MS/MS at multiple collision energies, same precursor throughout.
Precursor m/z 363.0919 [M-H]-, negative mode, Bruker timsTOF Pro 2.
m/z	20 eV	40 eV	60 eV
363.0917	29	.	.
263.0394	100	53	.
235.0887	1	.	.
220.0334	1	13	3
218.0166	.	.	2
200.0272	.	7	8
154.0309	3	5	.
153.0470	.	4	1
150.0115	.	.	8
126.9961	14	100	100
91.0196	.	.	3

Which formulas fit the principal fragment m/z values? 126.9961 C6H4ClO-. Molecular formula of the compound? C18H18ClFN2O3. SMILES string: O=C(Nc1ccc(F)c(C(N)=O)c1)C(Oc1ccc(Cl)cc1)C(C)C.
